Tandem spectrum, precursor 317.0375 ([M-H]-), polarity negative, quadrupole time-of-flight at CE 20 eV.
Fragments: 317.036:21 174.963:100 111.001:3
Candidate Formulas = C12H15ClN2O4S (+2.1 ppm), C12H8FN6O2P (+5.5 ppm), C8H15ClN2O9 (-5.8 ppm); 89 CHNOPSFCl formulas within 10 ppm
Formula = C12H15ClN2O4S
Name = 2-(4-chlorobenzenesulfonamido)-N-cyclopropyl-3-hydroxypropanamide
Smiles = O=C(NC1CC1)C(CO)NS(=O)(=O)c1ccc(Cl)cc1
